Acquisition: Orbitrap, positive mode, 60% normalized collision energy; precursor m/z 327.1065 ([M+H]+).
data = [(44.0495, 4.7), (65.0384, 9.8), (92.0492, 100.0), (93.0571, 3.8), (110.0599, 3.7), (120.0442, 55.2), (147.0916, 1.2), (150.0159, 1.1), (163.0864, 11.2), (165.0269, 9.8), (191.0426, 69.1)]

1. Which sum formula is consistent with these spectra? C14H13F3N4O2
2. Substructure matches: amide, pyridine, trifluoromethyl
3. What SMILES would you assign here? FC(F)(F)c1ccc(=O)n(CCNC(=O)Cc2cccnc2)n1
